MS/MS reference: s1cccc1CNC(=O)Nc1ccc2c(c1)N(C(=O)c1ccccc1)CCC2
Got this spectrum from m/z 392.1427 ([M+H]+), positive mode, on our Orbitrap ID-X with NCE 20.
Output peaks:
[392.142, 4] C22H22N3O2S+
[375.116, 18] C22H19N2O2S+
[349.137, 17]
[308.140, 16] C18H18N3O2+
[291.113, 8] C18H15N2O2+
[265.134, 5]
[105.033, 4] C7H5O+
[97.010, 100] C5H5S+
